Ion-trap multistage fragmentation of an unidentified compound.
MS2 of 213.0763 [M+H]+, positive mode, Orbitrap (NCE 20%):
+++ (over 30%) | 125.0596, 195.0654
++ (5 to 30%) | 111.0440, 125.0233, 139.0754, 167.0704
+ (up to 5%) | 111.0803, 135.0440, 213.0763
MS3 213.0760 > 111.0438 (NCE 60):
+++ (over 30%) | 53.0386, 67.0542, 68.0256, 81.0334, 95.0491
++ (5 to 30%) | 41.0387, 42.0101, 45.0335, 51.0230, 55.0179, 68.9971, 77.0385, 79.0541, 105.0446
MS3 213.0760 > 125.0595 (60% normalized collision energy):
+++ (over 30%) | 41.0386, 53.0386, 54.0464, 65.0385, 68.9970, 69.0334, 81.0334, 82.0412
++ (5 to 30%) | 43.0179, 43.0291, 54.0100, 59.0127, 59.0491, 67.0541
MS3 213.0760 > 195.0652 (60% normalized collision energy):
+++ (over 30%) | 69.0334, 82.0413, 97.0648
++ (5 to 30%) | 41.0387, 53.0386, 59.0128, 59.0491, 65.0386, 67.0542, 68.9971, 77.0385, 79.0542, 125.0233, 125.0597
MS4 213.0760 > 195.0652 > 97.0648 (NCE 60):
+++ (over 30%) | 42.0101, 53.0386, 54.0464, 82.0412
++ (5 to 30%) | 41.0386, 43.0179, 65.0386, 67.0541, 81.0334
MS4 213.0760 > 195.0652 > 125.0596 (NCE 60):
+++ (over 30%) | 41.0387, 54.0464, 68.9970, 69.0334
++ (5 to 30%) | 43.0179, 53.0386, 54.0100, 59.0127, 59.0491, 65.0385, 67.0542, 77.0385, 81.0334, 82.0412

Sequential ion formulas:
C10H13O5+ -(C4H6O3)-> C6H7O2+
C10H13O5+ -(C3H4O3)-> C7H9O2+
C10H13O5+ -(H2O)-> C10H11O4+ -(C4H2O3)-> C6H9O+
C10H13O5+ -(H2O)-> C10H11O4+ -(C3H2O2)-> C7H9O2+
Determine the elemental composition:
C10H12O5
So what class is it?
Pyranones and derivatives
Enter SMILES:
c1(C(C)CC(=O)O)cc(OC)cc(=O)o1
